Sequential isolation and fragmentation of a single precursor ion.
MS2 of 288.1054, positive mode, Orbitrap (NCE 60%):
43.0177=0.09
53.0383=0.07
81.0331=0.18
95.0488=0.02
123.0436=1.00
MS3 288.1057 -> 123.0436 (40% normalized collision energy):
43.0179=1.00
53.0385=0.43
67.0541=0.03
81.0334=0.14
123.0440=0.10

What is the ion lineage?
C16H18NO2S+ -(C9H11NS)-> C7H7O2+
1. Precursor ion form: [M+H-H2O]+
2. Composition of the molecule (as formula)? C16H19NO3S
3. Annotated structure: Cc1cc(C(=O)NCC2(O)CCCc3sccc32)c(C)o1
